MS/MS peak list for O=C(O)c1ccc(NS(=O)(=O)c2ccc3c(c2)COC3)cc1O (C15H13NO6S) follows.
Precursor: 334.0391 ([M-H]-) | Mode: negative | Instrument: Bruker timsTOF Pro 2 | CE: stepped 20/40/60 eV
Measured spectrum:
≤ 5 %: m/z 135.045
5–30 %: m/z 107.038 [C6H5NO-], 119.050 [C8H7O-], 151.028 [C7H5NO3-], 154.009 [C7H6O2S-], 183.013 [C8H7O3S-], 185.061, 226.088, 290.051 [C14H12NO4S-]
> 30 %: m/z 334.039 [C15H12NO6S-]
CCS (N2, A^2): 171.0
